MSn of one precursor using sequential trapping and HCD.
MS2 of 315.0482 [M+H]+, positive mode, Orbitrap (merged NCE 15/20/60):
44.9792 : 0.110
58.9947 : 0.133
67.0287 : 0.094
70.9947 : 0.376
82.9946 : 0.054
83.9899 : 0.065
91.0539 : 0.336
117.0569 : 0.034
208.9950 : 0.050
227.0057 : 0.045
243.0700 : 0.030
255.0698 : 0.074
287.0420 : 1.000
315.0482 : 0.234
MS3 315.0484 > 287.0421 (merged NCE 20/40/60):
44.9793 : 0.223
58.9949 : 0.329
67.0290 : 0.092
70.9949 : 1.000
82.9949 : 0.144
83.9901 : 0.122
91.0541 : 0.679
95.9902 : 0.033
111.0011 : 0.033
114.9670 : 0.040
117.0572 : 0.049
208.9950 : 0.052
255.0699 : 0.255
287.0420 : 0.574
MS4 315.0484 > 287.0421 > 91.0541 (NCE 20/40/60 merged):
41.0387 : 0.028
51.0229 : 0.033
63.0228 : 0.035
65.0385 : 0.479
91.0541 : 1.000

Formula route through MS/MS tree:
C13H11N6S2+ -(N2)-> C13H11N4S2+ -(C6H4N4S2)-> C7H7+
Determine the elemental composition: C13H10N6S2
Q: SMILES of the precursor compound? Cc1nnsc1-c1nn2c(Cc3ccccc3)nnc2s1
Name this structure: 3-benzyl-6-(4-methyl-1,2,3-thiadiazol-5-yl)[1,2,4]triazolo[3,4-b][1,3,4]thiadiazole
